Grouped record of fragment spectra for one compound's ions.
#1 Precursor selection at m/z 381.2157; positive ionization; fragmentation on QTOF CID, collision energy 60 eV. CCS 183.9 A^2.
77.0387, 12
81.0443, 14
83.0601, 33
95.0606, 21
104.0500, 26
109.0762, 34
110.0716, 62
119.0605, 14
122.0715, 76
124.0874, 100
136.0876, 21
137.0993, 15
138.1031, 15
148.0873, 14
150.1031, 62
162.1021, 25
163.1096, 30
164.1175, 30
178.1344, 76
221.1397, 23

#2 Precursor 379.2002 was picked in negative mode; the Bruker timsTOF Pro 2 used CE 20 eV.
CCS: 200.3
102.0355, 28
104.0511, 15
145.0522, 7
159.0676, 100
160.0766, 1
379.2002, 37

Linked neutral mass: 380.2084 from 381.2157 as [M+H]+, 380.2075 from 379.2002 as [M-H]-
Formula	C19H24N8O
Fragments	from the [M-H]- precursor, 159.0676 C8H7N4-; 145.0522 C7H5N4-
Smiles	Cc1cc(N2CCCC(NC(=O)Cn3nnc(-c4ccccc4)n3)C2)n(C)n1
Name	N-[1-(1,3-dimethyl-1H-pyrazol-5-yl)piperidin-3-yl]-2-(5-phenyl-2H-1,2,3,4-tetrazol-2-yl)acetamide
